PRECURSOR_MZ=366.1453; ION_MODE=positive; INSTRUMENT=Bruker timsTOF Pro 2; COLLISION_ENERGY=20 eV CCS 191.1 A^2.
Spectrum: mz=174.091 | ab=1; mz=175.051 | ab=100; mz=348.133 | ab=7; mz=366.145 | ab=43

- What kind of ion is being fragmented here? [M+H]+
- What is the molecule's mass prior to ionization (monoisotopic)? 365.1376
- Precursor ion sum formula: C20H20N3O4+
- Assign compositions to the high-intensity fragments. 348.133 C20H18N3O3+, 175.051 C9H7N2O2+
- Annotate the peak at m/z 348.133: C20H18N3O3+
- Which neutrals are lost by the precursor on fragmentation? H2O (water) to 348.133
- Which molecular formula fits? C20H19N3O4
- Rings/DBs: 13
- Moieties: carboxylic acid; amide; benzene ring; pyrrolidine; imidazole
- Structure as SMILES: Cn1c(=O)[nH]c2ccc(C(=O)N3CC(C(=O)O)C(c4ccccc4)C3)cc21
